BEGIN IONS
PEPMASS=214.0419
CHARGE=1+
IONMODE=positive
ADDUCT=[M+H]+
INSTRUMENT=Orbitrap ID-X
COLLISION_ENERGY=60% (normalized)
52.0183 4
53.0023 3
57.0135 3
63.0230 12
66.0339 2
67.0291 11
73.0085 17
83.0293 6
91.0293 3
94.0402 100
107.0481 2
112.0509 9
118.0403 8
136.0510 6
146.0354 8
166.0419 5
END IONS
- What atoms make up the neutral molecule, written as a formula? C8H5F2N3O2
- Canonical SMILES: O=C(O)c1cnc2ccnn2c1C(F)F
